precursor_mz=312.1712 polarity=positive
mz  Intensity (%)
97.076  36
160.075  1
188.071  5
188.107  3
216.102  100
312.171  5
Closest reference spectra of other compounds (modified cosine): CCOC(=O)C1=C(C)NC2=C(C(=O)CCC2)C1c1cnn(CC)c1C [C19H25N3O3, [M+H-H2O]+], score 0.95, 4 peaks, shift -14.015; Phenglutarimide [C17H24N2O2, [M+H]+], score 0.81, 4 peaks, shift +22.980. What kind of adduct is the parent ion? [M+H]+. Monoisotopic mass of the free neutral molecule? 311.1634. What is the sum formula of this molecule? C18H21N3O2. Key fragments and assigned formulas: 216.102 C13H14NO2+, 188.071 C11H10NO2+, 97.076 C5H9N2+. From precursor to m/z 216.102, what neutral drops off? C5H8N2. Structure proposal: CCc1ccc(N2C(=O)CC(Cn3nc(C)cc3C)C2=O)cc1. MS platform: Orbitrap ID-X. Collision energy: 30% (normalized).
